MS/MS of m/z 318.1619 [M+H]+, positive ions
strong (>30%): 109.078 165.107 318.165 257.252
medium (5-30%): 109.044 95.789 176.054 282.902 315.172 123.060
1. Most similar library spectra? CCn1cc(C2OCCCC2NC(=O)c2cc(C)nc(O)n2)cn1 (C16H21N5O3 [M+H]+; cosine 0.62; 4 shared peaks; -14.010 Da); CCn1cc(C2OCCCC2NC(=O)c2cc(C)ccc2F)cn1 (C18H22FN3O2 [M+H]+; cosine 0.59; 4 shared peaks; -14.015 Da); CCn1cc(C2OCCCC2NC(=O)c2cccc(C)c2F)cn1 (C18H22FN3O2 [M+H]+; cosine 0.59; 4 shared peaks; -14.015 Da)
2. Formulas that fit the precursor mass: C9H22ClF2N7O (+1.2 ppm), C14H21F2N3O3 (-1.5 ppm), C17H20FN3O2 (+2.1 ppm), C16H25ClFNO2 (-3.7 ppm), C12H20F5N3O (+6.2 ppm); 29 CHNOPSFCl formulas within 10 ppm
3. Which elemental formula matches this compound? C17H20FN3O2
4. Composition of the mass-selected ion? C17H21FN3O2+
5. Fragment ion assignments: 165.107 C11H14F+, 109.044 C7H6F+
6. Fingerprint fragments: 109.044 = fluorobenzyl
7. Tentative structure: N(C(=O)c1ccc(OC)nn1)C(c1ccc(F)cc1)C(C)(C)C
8. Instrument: Bruker timsTOF Pro 2
9. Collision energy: 20 eV
10. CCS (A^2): 248.7
